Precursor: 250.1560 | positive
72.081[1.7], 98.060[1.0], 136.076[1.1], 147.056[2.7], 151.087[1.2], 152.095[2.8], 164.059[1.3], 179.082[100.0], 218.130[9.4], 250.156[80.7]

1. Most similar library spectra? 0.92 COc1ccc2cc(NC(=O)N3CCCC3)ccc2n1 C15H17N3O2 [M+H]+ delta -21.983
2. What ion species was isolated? [M+H]+
3. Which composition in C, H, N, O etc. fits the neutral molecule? C13H19N3O2
4. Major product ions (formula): 218.130 C12H16N3O+, 179.082 C9H11N2O2+
5. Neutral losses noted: CH4O (methanol) to 218.130; C4H9N (pyrrolidine) to 179.082
6. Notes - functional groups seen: methoxy, urea, pyridine, pyrrolidine
7. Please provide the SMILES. c1(OC)cnccc1C(C)NC(=O)N1CCCC1
8. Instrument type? Bruker timsTOF Pro 2
9. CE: 20 eV
